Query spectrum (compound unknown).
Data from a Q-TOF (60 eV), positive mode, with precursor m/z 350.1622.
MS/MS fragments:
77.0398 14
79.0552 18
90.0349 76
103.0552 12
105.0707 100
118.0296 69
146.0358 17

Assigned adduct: [M+H]+. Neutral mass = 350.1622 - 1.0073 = 349.1549 Da.
Mass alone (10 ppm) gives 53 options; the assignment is C19H19N5O2, error +3.0 ppm, RDBE 13.
Observed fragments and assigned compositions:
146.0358 C7H4N3O+, loss of C12H16N2O
105.0707 C8H9+, loss of C11H11N5O2
103.0552 C8H7+, loss of C11H13N5O2
79.0552 C6H7+, loss of C13H13N5O2
77.0398 C6H5+, loss of C13H15N5O2; phenyl
This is N-{1-[(4-methylphenyl)methyl]-2-oxopyrrolidin-3-yl}-1H-1,2,3-benzotriazole-5-carboxamide (C19H19N5O2): Cc1ccc(CN2CCC(NC(=O)c3ccc4[nH]nnc4c3)C2=O)cc1
